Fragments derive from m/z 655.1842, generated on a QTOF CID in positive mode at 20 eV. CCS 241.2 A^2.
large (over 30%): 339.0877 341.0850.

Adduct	[2M+Na]+
Neutral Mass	316.0979
Formula	C17H17ClN2O2
